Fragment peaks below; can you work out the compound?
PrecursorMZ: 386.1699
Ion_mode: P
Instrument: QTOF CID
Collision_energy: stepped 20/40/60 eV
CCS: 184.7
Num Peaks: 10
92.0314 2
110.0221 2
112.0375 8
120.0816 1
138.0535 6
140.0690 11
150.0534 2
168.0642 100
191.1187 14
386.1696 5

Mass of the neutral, [M+H]+ basis: 386.1699 - 1.0073 = 385.1626 Da
Accurate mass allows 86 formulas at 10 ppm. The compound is C18H22F3N3O3 (+3.4 ppm, 8 rings plus double bonds).
Assigned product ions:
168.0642 C6H9F3NO+, loss of C12H14N2O2
140.0690 C5H9F3N+, loss of C13H14N2O3
138.0535 C5H7F3N+, loss of C13H16N2O3
112.0375 C3H5F3N+, loss of C15H18N2O3
So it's Cc1ccc(N2CCN(C(=O)C3COCCN3CC(F)(F)F)CC2=O)cc1, which fits C18H22F3N3O3.
